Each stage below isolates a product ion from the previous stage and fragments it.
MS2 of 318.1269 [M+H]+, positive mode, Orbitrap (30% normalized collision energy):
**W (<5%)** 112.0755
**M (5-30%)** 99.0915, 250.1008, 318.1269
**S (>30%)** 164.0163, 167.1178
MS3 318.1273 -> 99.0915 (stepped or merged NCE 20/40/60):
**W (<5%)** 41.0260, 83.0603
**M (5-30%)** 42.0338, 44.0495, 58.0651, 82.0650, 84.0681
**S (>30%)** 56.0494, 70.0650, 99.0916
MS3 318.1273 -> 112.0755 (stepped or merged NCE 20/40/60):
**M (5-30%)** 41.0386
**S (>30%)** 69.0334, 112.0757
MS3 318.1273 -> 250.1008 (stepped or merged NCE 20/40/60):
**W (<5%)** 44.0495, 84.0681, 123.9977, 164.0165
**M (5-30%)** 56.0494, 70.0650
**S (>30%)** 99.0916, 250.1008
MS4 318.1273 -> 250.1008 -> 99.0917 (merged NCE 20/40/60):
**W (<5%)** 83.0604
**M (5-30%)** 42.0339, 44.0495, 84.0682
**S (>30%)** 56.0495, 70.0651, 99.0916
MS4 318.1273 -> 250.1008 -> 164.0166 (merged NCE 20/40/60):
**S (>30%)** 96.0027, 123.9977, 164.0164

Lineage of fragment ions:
C16H20N3O2S+ -(C11H9NO2S)-> C5H11N2+
C16H20N3O2S+ -(C10H10N2OS)-> C6H10NO+
C16H20N3O2S+ -(C4H4O)-> C12H16N3OS+ -(C7H5NOS)-> C5H11N2+
C16H20N3O2S+ -(C4H4O)-> C12H16N3OS+ -(C4H10N2)-> C8H6NOS+
- Which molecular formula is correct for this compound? C16H19N3O2S
- SMILES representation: O=C(C1CC1)N1CCN(Cc2nc(-c3ccco3)cs2)CC1
